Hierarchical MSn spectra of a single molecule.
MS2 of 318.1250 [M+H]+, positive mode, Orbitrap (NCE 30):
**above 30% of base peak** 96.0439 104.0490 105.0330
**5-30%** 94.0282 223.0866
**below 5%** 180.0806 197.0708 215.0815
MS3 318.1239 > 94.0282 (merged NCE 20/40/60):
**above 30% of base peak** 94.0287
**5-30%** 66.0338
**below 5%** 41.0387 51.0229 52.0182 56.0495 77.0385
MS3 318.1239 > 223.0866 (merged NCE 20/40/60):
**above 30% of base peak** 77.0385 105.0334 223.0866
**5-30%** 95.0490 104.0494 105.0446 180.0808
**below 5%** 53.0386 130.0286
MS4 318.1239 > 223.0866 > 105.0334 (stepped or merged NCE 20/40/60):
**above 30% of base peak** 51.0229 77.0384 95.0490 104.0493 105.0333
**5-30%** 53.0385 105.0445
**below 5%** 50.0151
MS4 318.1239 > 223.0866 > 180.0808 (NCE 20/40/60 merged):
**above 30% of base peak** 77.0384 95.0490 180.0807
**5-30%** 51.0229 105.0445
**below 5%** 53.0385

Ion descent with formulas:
C19H16N3O2+ -(C14H12N2O)-> C5H4NO+
C19H16N3O2+ -(C5H5NO)-> C14H11N2O+ -(C7H6N2)-> C7H5O+
C19H16N3O2+ -(C5H5NO)-> C14H11N2O+ -(CHNO)-> C13H10N+
{"formula": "C19H15N3O2", "smiles": "O=C(NN=C(N=Cc1ccco1)c1ccccc1)c1ccccc1"}
